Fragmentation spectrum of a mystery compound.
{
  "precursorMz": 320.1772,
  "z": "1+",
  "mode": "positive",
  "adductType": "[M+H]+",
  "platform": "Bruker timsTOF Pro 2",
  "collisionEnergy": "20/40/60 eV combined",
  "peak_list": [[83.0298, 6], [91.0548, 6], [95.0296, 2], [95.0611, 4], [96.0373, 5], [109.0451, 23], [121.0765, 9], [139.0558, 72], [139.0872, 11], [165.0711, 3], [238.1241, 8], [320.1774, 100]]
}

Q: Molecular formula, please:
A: C17H22FN3O2
Q: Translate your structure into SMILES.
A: COc1cc(F)cc(CN2CCOC(Cn3cc(C)cn3)C2)c1
